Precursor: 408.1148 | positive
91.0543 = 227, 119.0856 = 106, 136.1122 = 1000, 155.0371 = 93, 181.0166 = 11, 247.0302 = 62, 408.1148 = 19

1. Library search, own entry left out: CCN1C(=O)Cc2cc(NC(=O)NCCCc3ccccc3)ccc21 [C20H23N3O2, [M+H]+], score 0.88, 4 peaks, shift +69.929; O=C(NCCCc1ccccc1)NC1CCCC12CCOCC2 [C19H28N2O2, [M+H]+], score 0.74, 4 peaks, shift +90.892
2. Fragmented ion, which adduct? [M+H]+
3. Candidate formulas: C26H18NO2P (0.0 ppm), C17H16ClF2N7O (+0.6 ppm), C19H22ClN3O3S (+1.2 ppm), C16H29Cl2F2NS2 (-2.8 ppm), C17H18F5N3OS (-3.8 ppm); 92 CHNOPSFCl formulas within 5 ppm
4. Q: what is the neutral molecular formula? C19H22ClN3O3S
5. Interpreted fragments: 247.0302 C9H12ClN2O2S+; 155.0371 C7H8ClN2+; 136.1122 C9H14N+; 119.0856 C9H11+; 91.0543 C7H7+
6. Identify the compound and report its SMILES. O=C(NCCCc1ccccc1)Nc1ccc(Cl)c(N2CCCS2(=O)=O)c1
7. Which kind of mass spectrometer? Orbitrap ID-X
8. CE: NCE 30
